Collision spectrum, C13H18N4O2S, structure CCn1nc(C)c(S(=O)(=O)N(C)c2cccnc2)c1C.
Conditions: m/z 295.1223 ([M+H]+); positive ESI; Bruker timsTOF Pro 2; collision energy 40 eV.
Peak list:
**BIG PEAKS [> 30 %]** 108.068 [C6H8N2+] 107.061 [C6H7N2+]
**MID-SIZE PEAKS [5–30 %]** 79.042 [C5H5N+]
**SMALL PEAKS [≤ 5 %]** 124.100 [C7H12N2+]
